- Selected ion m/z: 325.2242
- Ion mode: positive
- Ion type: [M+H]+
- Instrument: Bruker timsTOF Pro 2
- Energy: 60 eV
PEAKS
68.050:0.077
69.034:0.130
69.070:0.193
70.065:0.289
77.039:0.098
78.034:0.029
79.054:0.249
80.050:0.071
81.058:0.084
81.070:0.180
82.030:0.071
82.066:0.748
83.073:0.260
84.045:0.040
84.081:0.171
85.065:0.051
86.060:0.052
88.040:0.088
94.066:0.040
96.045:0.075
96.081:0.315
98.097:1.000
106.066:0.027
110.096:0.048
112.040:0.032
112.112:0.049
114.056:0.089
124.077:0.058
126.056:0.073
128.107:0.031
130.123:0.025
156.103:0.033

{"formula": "C16H28N4O3", "smiles": "COC1CN(C(=O)NCCCc2nc(C(C)C)no2)CCC1C"}
